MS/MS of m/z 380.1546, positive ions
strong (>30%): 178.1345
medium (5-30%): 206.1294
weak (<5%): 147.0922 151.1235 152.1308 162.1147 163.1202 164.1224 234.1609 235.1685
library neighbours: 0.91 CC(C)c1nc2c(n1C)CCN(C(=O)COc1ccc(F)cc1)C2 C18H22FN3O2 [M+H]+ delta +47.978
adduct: [M+H]+
neutral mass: 379.1463
formula: C19H23ClFN3O2
smiles: CC(Oc1ccc(F)cc1Cl)C(=O)N1CCc2c(nc(C(C)C)n2C)C1
instrument: Bruker timsTOF Pro 2
collision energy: 40 eV
ccs: 179.4
